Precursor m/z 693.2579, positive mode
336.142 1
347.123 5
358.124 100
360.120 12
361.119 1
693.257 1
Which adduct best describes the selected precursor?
[2M+Na]+
Which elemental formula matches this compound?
C13H25N3O3S2
Which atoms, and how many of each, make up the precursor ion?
C26H50N6NaO6S4+
Instrument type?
Bruker timsTOF Pro 2
Energy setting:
20 eV
Collision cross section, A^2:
257.9
